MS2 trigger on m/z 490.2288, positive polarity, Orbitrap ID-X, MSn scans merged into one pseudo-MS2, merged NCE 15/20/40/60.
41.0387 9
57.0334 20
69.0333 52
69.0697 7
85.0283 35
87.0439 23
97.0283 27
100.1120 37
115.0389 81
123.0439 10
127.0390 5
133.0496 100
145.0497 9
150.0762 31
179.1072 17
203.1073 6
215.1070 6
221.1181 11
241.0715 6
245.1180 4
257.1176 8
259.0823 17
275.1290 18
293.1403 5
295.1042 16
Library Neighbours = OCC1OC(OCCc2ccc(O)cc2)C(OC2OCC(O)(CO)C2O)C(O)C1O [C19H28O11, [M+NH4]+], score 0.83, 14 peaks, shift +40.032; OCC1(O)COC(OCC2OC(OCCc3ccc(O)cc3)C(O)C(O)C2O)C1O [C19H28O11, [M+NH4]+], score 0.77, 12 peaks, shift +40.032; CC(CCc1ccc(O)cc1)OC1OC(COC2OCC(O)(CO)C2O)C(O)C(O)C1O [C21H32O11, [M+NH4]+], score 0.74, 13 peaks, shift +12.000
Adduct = [M+NH4]+
Neutral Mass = 472.1945
Formula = C22H32O11
Fragments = 133.0496 C5H9O4+; 115.0389 C5H7O3+; 97.0283 C5H5O2+; 85.0283 C4H5O2+; 69.0333 C4H5O+
Class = Organooxygen compounds / Carbohydrates and carbohydrate conjugates
Smiles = CC(C)=CCc1cc(OC2OC(COC3OCC(O)(CO)C3O)C(O)C(O)C2O)ccc1O
